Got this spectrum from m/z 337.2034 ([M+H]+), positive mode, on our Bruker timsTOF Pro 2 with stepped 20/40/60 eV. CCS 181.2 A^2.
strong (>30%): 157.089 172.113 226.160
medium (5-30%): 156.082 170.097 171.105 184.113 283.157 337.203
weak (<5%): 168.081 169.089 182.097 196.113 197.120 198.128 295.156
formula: C20H24N4O
smiles: Cc1ccc2c(CCNC(=O)c3ccnn3C3CCC3)cn(C)c2c1
